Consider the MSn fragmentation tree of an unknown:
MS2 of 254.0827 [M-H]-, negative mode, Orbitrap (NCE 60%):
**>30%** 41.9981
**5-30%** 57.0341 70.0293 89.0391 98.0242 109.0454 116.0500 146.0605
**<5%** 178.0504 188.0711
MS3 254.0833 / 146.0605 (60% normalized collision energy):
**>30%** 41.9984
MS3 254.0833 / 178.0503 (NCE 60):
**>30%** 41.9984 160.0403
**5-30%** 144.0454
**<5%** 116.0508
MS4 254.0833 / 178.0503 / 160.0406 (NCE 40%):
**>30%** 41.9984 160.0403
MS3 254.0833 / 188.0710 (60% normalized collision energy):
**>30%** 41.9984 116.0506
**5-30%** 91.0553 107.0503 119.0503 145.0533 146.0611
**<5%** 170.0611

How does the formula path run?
C12H13FNO4-, minus C3H5FO3 gives C9H8NO-
C12H13FNO4-, minus CH3FO2 gives C11H10NO2-
Formula: C12H14FNO4
Smiles: Cc1ccc(F)c(C(=O)NCC(C)(O)C(=O)O)c1
